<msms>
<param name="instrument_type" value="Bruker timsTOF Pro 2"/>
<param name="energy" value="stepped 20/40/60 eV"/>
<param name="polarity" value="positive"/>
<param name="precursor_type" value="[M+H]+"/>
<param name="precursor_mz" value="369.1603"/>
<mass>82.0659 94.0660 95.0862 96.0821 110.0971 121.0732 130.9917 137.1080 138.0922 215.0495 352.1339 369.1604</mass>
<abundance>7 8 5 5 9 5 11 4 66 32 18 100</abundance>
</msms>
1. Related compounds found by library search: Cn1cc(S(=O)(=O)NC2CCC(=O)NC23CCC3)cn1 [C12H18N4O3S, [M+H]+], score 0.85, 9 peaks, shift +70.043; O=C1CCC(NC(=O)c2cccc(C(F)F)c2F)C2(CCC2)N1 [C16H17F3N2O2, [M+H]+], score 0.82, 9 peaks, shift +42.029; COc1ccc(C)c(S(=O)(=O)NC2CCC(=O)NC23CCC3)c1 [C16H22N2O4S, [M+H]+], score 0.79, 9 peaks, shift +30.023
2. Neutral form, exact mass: 368.1518
3. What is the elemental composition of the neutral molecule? C16H24N4O4S
4. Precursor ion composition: C16H25N4O4S+
5. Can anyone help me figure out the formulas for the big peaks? 352.1339 C16H22N3O4S+; 138.0922 C8H12NO+; 130.9917 C3H3N2O2S+
6. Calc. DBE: 7
7. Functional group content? lactam, sulfonamide, pyrazole
8. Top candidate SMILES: O=C1CCC(NS(=O)(=O)c2cnn(C3CCOCC3)c2)C2(CCC2)N1
